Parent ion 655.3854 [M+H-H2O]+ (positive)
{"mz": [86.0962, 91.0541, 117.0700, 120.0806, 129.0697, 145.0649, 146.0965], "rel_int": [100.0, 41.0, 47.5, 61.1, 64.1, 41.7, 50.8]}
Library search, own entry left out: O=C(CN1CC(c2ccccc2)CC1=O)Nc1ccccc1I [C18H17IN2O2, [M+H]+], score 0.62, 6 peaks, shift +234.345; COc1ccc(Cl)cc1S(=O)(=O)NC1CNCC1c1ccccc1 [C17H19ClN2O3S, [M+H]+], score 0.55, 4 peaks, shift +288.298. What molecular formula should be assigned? C39H52N4O6. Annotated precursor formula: C39H51N4O5+. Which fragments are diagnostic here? 120.0806 = phenylalanine immonium, 91.0541 = benzyl/tropylium, 86.0962 = leucine/isoleucine immonium. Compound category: Hybrid peptides. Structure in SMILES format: CC(C)CC(NC(=O)C(Cc1ccccc1)CC(O)C(Cc1ccccc1)NC(=O)OC(C)(C)C)C(=O)NC(Cc1ccccc1)C(N)=O. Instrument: Orbitrap ID-X. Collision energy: 60% (normalized).
